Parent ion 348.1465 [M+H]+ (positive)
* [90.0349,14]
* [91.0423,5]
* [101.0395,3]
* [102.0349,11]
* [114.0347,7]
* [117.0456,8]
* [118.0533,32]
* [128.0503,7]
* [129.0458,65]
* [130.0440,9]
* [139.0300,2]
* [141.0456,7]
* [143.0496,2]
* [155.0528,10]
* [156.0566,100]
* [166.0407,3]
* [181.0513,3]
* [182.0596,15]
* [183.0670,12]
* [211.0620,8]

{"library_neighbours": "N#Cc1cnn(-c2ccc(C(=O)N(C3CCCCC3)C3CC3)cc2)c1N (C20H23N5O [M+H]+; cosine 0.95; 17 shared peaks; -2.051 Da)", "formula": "C19H17N5O2", "groups": "amide; methoxy; nitrile; benzene ring; pyrazole", "smiles": "COc1ccc(C)cc1NC(=O)c1ccc(-n2ncc(C#N)c2N)cc1", "name": "4-(5-amino-4-cyano-1H-pyrazol-1-yl)-N-(2-methoxy-5-methylphenyl)benzamide", "instrument": "Bruker timsTOF Pro 2", "collision_energy": "60 eV", "ccs": "192.4"}
